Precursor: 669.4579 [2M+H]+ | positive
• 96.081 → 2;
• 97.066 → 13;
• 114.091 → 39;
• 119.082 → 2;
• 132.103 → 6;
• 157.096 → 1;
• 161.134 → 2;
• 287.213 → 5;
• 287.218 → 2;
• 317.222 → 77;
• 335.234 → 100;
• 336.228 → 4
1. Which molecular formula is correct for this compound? C19H30N2O3
2. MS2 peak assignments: 335.234 C19H31N2O3+; 317.222 C19H29N2O2+; 287.213 C18H27N2O+; 132.103 C6H14NO2+; 114.091 C6H12NO+; 97.066 C6H9O+
3. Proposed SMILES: CCc1ccc(C(C)(C)CNC(=O)NCC2(O)CCOCC2)cc1
4. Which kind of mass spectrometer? Bruker timsTOF Pro 2
5. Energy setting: stepped 20/40/60 eV
6. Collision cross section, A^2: 270.5
